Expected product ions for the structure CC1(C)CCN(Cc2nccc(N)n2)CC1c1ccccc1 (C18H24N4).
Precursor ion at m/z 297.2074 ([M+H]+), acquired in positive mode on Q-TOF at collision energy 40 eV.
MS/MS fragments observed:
# peak_mz	Relative
91.056	30
96.056	11
105.070	9
109.064	22
117.071	16
131.087	8
137.083	58
144.082	5
145.102	6
146.098	16
151.098	7
163.099	10
202.160	100
239.131	17
295.192	25
297.207	54
